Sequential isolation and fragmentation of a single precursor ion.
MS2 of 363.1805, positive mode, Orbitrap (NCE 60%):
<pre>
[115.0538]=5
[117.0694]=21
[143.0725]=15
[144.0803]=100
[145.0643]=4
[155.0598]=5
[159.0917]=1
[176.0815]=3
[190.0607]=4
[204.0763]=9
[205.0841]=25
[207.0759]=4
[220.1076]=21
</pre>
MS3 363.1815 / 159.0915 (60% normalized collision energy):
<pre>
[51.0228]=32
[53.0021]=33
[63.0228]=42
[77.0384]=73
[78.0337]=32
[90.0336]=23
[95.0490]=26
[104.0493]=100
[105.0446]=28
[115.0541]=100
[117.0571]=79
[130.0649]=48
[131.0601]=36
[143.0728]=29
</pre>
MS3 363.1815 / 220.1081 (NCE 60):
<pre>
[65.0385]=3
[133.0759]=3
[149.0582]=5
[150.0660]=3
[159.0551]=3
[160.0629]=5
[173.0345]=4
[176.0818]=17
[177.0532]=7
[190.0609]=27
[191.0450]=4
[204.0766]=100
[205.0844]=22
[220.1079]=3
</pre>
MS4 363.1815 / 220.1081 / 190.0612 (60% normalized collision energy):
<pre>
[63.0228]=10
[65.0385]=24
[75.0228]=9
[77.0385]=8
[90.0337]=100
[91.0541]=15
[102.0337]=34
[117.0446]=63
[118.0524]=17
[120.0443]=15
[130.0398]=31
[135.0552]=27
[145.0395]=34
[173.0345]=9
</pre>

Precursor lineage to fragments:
C21H23N4O2+, minus C11H12N2O2 gives C10H11N2+
C21H23N4O2+, minus C10H9N gives C11H14N3O2+, minus C2H6 gives C9H8N3O2+
Which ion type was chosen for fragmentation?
[M+H]+
MolecularFormula:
C21H22N4O2
Structural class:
Organoheterocyclic compounds > Indoles and derivatives > Indoles
Structure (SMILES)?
Cc1noc2nc(C(C)C)cc(C(=O)NCCc3c[nH]c4ccccc34)c12
